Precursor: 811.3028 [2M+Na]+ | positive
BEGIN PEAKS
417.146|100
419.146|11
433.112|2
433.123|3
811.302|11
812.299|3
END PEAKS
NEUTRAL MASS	394.1562
FORMULA	C19H26N2O5S
INSTRUMENT	Bruker timsTOF Pro 2
COLLISION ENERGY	20 eV
CCS	283.6
